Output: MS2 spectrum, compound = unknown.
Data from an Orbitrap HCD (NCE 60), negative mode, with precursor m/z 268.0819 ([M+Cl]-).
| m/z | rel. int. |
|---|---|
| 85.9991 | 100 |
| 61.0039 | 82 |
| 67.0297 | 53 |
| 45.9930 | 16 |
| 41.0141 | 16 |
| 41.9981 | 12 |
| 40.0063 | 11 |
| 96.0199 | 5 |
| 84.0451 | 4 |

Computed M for [M+Cl]-: 268.0819 - 34.9694 = 233.1125
Only C7H15N5O4 fits within 5 ppm (+0.4 ppm, RDBE 3).
Product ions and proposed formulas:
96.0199 C3H2N3O-, loss of C4H13ClN2O3
85.9991 CN3O2-, loss of C6H15ClN2O2
84.0451 C4H6NO-, loss of C3H9ClN4O3
67.0297 C3H3N2-, loss of C4H12ClN3O4
61.0039 HN2O2-, loss of C7H14ClN3O2
45.9930 NO2-, loss of C7H15ClN4O2
41.9981 CNO-, loss of C6H15ClN4O3
41.0141 CHN2-, loss of C6H14ClN3O4
40.0063 CN2-, loss of C6H15ClN3O4
Interpreted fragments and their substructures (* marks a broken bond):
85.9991 *N=C(*)N[N+](=O)[O-]
84.0451 *CCC(N)C(*)=O
67.0297 *CCN=C(*)N
61.0039 *N[N+](=O)[O-]
What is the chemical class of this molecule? Amino acids, peptides, and analogues
The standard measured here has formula C7H15N5O4 and structure COC(=O)C(N)CCCN=C(N)N[N+](=O)[O-].
